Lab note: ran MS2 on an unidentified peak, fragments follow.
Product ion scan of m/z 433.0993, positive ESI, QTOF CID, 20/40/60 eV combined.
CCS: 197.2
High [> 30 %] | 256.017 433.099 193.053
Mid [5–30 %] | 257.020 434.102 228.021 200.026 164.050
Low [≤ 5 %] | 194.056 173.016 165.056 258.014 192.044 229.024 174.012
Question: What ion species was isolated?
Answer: [M+H]+
Question: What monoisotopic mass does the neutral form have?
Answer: 432.0911
Question: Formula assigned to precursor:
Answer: C21H22ClN2O4S+
Question: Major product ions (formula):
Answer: 256.017 C14H7ClNO2+, 228.021 C13H7ClNO+, 200.026 C12H7ClN+, 164.050 C12H6N+
Question: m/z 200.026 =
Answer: C12H7ClN+
Question: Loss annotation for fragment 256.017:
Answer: C7H15NO2S
Question: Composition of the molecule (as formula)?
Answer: C21H21ClN2O4S
Question: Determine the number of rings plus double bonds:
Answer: 12
Question: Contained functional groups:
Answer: amide; nitrile; benzene ring; piperidine; aryl chloride
Question: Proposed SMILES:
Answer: c1cc(Oc2cccc(Cl)c2C#N)cc(C(=O)N2CCCC(CS(C)(=O)=O)C2)c1
Question: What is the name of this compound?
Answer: 2-chloro-6-{3-[3-(methanesulfonylmethyl)piperidine-1-carbonyl]phenoxy}benzonitrile
